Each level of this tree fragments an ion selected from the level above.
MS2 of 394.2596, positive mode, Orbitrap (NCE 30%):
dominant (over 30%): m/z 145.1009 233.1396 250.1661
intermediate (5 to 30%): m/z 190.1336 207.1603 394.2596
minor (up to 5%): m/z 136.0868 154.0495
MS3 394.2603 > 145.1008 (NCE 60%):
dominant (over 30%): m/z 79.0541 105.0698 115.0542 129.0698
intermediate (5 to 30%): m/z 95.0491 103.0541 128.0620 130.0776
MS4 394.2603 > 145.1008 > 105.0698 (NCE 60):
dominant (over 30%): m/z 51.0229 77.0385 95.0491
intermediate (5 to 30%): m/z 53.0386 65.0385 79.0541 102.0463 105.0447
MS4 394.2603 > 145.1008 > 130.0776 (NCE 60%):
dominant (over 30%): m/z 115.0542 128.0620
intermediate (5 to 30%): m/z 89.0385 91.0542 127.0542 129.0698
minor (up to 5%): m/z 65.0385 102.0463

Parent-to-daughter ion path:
C23H32N5O+ -(C12H19N5O)-> C11H13+ -(C3H4)-> C8H9+
C23H32N5O+ -(C12H19N5O)-> C11H13+ -(CH3)-> C10H10+
Question: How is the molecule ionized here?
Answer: [M+H]+
Question: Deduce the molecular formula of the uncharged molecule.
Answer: C23H31N5O
Question: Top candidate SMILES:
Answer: Cc1ccc2c(c1)C(NC(=O)NC1CCN(c3cc(C)nc(C)n3)CC1)CCC2
